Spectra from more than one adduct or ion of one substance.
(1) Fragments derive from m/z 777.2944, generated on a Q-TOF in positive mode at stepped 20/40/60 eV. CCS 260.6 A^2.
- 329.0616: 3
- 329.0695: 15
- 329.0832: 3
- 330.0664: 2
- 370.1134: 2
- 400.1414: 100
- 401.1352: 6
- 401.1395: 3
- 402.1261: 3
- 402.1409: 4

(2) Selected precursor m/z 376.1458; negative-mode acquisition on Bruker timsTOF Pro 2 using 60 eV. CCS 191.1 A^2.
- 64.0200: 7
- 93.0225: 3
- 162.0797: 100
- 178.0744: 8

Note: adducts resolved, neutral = 377.1526 from 777.2944 as [2M+Na]+; 377.1531 from 376.1458 as [M-H]-.
Determine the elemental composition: C17H23N5O3S. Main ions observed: from the [M-H]- precursor, 64.0200 C4H2N-. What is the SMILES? Cn1ccnc1CN(C1CC1)S(=O)(=O)c1c[nH]c(C(=O)N2CCCC2)c1.
